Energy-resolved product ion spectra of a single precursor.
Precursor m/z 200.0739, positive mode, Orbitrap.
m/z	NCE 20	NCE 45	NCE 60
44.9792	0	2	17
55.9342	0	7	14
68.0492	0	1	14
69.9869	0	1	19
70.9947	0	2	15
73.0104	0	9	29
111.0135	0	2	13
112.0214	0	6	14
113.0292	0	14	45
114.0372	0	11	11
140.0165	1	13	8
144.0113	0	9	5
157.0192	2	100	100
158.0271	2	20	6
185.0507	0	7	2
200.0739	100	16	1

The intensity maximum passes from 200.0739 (C9H14NO2S+) at low energy to 157.0192 (C6H7NO2S+) at high energy.
adduct	[M+H]+
fragments	158.0271 C6H8NO2S+, 157.0192 C6H7NO2S+, 140.0165 C6H6NOS+, 114.0372 C5H8NS+, 113.0292 C5H7NS+, 112.0214 C5H6NS+, 111.0135 C5H5NS+
formula	C9H13NO2S
smiles	CC(C)Cc1nc(C)c(C(=O)O)s1
